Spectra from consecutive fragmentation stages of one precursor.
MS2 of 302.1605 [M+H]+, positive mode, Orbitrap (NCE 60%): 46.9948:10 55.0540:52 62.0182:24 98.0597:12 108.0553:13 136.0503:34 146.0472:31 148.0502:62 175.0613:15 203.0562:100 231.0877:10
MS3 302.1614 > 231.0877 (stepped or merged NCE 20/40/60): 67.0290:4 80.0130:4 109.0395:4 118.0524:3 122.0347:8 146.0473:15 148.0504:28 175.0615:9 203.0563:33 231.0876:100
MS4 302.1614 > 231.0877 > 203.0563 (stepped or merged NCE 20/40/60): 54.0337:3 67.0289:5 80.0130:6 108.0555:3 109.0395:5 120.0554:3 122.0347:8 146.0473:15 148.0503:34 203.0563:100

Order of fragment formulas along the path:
C15H20N5O2+ -(C4H9N)-> C11H11N4O2+ -(C2H4)-> C9H7N4O2+
formula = C15H19N5O2
smiles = CCOc1ccc(-n2ncc(C(=O)N3CCCC3)c2C)nn1
